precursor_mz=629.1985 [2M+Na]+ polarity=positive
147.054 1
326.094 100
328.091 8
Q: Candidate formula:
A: C15H17N3O2S
Q: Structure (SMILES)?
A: Cc1cccc(CSc2nnc(CN3CCCC3=O)o2)c1
Q: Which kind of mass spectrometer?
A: Bruker timsTOF Pro 2
Q: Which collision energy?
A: stepped 20/40/60 eV
Q: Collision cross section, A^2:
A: 239.0
